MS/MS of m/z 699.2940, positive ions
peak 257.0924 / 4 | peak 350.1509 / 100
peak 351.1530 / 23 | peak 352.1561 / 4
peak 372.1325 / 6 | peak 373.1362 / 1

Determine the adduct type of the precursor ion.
[2M+H]+
State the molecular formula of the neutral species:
C20H19N3O3
Which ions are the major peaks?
350.1509 C20H20N3O3+, 257.0924 C14H13N2O3+
functional_groups:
amide; benzene ring
Give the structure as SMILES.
Cc1nc(C)c(C(=O)NCc2cccc(C(=O)Nc3ccccc3)c2)o1
Which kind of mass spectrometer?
Bruker timsTOF Pro 2
Collision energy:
20 eV
Collision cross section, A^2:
262.5
